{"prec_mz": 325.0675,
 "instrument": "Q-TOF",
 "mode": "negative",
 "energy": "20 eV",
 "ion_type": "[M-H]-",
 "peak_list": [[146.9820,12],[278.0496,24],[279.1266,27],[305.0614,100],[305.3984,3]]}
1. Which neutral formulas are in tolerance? C14H13ClF2N4O (+0.6 ppm), C12H12F2N6OS (-4.2 ppm), C14H10N6O4 (-4.8 ppm), C7H7F5N10 (-8.4 ppm); 89 CHNOPSFCl formulas within 10 ppm
2. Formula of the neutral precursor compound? C14H13ClF2N4O
3. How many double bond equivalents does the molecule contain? 9
4. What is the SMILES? O=C(c1ccc(F)c(Cl)c1F)N1CCCCC1c1nc[nH]n1
5. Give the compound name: 1-(3-chloro-2,4-difluorobenzoyl)-2-(1H-1,2,4-triazol-3-yl)piperidine
